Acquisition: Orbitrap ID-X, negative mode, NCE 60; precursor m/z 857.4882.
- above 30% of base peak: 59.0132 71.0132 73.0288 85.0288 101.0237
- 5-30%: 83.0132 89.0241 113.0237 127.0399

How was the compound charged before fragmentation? [M+HCOO]-. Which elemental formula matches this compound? C43H72O14. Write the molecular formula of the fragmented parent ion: C44H73O16-. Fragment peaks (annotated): 101.0237 C4H5O3-, 85.0288 C4H5O2-, 73.0288 C3H5O2-, 71.0132 C3H3O2-, 59.0132 C2H3O2-. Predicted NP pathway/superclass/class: Terpenoids > Triterpenoids > Oleanane triterpenoids. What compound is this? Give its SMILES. COC1C=C2C3CC(C)(C)CCC3(CO)C(O)CC2(C)C2(C)CCC3C(C)(CO)C(OC4OC(C)C(O)C(OC5OC(CO)C(O)C(O)C5O)C4O)CCC3(C)C12. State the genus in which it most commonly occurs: Bupleurum.
